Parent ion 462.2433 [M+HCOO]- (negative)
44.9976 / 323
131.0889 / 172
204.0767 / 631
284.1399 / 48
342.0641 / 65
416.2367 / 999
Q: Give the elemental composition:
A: C22H35N3O3Si
Q: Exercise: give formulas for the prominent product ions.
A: 416.2367 C22H34N3O3Si-; 284.1399 C16H18N3O2-; 44.9976 CHO2-
Q: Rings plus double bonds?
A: 8
Q: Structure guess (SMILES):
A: CCOC(=O)c1ccc2c(c1)nc(N)n2C1CCC(O[Si](C)(C)C(C)(C)C)CC1
Q: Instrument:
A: Orbitrap ID-X
Q: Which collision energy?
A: NCE 20
